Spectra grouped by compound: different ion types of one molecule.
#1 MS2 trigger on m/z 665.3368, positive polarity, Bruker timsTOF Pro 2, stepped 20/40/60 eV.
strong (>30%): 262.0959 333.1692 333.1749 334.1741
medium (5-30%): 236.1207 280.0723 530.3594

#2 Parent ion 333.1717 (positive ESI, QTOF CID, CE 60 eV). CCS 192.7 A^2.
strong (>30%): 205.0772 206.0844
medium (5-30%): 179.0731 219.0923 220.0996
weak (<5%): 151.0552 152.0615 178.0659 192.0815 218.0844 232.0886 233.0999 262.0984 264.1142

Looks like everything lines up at 332.1648 from 665.3368 as [2M+H]+, 332.1644 from 333.1717 as [M+H]+ neutral.
Q: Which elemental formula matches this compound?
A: C20H20N4O
Q: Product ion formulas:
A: from the [M+H]+ precursor, 262.0984 C16H12N3O+, 206.0844 C14H10N2+, 205.0772 C14H9N2+
Q: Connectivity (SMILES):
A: C(=O)(c1cc(-c2ccncc2)nc2ccccc12)N1CC(N(C)C)C1
Q: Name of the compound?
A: N,N-dimethyl-1-[2-(pyridin-4-yl)quinoline-4-carbonyl]azetidin-3-amine
